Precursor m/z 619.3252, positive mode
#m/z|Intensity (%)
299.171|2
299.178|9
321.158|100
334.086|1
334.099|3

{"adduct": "[2M+Na]+", "neutral_mass": "298.1681", "formula": "C18H22N2O2", "fragments": "321.158 C18H22N2NaO2+", "instrument": "Bruker timsTOF Pro 2", "collision_energy": "20 eV", "ccs": "256.9"}
